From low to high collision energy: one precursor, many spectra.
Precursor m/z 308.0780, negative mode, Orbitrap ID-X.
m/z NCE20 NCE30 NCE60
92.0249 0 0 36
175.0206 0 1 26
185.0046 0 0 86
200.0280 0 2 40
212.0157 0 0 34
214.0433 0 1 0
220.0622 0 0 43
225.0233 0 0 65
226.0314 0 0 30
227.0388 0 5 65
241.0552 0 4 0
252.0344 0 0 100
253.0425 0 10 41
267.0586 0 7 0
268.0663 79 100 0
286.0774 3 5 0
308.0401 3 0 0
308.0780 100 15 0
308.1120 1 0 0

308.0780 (C13H12F2N5S-) is most intense at low collision energy but is overtaken by 252.0344 (C12H6N5S-) at high collision energy.
{"adduct": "[M-H]-", "fragments": "268.0663 C13H10N5S-; 253.0425 C12H7N5S-; 252.0344 C12H6N5S-; 227.0388 C11H7N4S-; 226.0314 C11H6N4S-; 225.0233 C11H5N4S-; 212.0157 C10H4N4S-; 92.0249 C4H2N3-", "formula": "C13H13F2N5S", "smiles": "CCc1cc2c(Nc3cnn(C)c3C(F)F)ncnc2s1"}
